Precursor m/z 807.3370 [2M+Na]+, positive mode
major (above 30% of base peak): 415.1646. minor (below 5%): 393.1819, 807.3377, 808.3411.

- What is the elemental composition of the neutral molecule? C23H24N2O4
- Instrument: Bruker timsTOF Pro 2
- Collision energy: stepped 20/40/60 eV
- Collision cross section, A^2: 279.4
